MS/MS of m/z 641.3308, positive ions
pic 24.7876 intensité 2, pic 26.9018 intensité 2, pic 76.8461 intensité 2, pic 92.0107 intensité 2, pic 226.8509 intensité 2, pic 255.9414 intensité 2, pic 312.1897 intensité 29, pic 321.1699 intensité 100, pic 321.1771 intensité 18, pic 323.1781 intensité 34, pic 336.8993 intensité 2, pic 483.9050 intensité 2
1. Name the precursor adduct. [2M+H]+
2. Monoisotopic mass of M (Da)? 320.1637
3. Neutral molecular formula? C19H20N4O
4. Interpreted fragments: 321.1699 C19H21N4O+
5. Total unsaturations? 12
6. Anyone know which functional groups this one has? amide, benzene ring, pyridine, indole, piperazine
7. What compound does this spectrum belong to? 5-[3-methyl-4-(pyridin-4-yl)piperazine-1-carbonyl]-1H-indole
8. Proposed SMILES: CC1CN(C(=O)c2ccc3[nH]ccc3c2)CCN1c1ccncc1
9. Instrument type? Bruker timsTOF Pro 2
10. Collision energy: 20/40/60 eV combined
11. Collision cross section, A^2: 240.2
